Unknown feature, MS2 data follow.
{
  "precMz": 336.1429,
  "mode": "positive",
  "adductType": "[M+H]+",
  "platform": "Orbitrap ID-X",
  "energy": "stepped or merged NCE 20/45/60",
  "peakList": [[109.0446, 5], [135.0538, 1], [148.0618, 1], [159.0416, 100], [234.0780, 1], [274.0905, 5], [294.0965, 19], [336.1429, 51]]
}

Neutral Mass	335.1358
Precursor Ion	C16H17F3N5+
Fragments	294.0965 C13H11F3N5+, 274.0905 C13H10F2N5+, 159.0416 C8H6F3+, 109.0446 C7H6F+
Neutral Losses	C3H6 (propene) to 294.0965
Formula	C16H16F3N5
Rdbe	10
Class	Purines and purine derivatives
Groups	benzene ring, imidazole, pyrimidine, trifluoromethyl
Smiles	CC(C)n1cnc2c(NCc3cccc(C(F)(F)F)c3)ncnc21
Name	Longdaysin
